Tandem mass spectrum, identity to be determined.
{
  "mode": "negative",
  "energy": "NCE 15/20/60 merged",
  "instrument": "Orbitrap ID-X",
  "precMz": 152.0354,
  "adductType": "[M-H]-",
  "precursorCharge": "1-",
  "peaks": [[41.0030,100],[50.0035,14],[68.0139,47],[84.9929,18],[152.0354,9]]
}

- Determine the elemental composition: C7H7NO3
- Propose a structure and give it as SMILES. O=C(O)c1conc1C1CC1
